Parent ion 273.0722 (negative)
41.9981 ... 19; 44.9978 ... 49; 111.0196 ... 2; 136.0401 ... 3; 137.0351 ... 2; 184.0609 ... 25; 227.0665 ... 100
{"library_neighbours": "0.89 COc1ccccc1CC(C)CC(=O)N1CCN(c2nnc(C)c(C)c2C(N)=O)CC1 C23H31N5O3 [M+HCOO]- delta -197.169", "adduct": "[M+HCOO]-", "formula": "C9H12N2O5", "rdbe": "5", "class": "Nucleosides, nucleotides, and analogues > Pyrimidine nucleosides > Pyrimidine 2-deoxyribonucleosides", "np_class": "Carbohydrates > Nucleosides > Pyrimidine nucleos(t)ides", "smiles": "C(O)C1OC(n2ccc(=O)[nH]c2=O)CC1O", "name": "2'-DEOXYURIDINE", "reported_from": "Homo sapiens, Escherichia coli", "instrument": "Orbitrap ID-X", "collision_energy": "NCE 20%"}
